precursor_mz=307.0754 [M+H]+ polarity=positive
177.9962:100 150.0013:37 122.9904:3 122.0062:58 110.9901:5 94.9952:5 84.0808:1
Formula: C14H14N2O4S
Precursor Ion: C14H15N2O4S+
Smiles: c1ccc(-c2ocnc2C(=O)NC2(C(=O)O)CCCC2)s1
Name: 1-[5-(thiophen-2-yl)-1,3-oxazole-4-amido]cyclopentane-1-carboxylic acid
Instrument: Bruker timsTOF Pro 2
Collision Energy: 40 eV
Ccs: 165.8
